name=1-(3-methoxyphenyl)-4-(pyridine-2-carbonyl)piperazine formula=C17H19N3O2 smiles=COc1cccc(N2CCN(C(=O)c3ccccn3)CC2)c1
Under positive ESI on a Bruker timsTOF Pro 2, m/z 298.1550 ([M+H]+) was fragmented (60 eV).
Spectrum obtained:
| m/z | Intensity | Ion |
| :-: | :-: | :-: |
| 77.039 | 3 | C6H5+ |
| 78.034 | 100 | C5H4N+ |
| 80.050 | 2 | C5H6N+ |
| 105.045 | 17 | C6H5N2+ |
| 106.029 | 3 | C6H4NO+ |
| 106.066 | 7 | C7H8N+ |
| 107.074 | 6 | C7H9N+ |
| 117.058 | 3 | C8H7N+ |
| 118.066 | 6 | C8H8N+ |
| 134.061 | 3 | C8H8NO+ |
| 135.068 | 4 | C8H9NO+ |
| 145.077 | 3 | C9H9N2+ |
| 149.071 | 3 | C8H9N2O+ |
| 150.092 | 3 | C9H12NO+ |
CCS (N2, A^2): 169.6
